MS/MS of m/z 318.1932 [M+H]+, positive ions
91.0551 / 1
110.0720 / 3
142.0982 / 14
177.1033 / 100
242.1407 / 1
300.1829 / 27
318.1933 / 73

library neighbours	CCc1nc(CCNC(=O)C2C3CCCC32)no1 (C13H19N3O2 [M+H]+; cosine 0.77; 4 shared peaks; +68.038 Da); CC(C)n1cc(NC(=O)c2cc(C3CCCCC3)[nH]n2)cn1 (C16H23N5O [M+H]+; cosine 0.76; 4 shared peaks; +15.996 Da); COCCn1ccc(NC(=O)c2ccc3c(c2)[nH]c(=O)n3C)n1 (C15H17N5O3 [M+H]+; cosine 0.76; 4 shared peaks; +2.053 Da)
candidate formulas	C16H23N5O2 (+2.4 ppm), C15H28ClN3O2 (-3.4 ppm), C11H24ClN9 (+5.1 ppm), C13H27N5O2S (-8.3 ppm); 15 CHNOPSFCl formulas within 10 ppm
formula	C16H23N5O2
precursor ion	C16H24N5O2+
smiles	COCCn1ccc(NC(=O)c2cc(C3CCCCC3)n[nH]2)n1
name	3-cyclohexyl-N-[1-(2-methoxyethyl)-1H-pyrazol-3-yl]-1H-pyrazole-5-carboxamide
instrument	Bruker timsTOF Pro 2
collision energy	20/40/60 eV combined
ccs	181.7
